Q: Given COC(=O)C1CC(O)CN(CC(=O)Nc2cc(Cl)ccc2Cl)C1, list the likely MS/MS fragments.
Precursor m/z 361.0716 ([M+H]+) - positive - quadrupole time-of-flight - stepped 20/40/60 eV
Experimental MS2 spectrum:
|mz|Height|
|---|---|
|94.066|0.14|
|122.061|0.22|
|140.071|0.74|
|154.087|0.62|
|172.097|1.00|
|329.046|0.10|
|343.062|0.32|
|361.073|0.66|
Ion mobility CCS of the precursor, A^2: 185.3
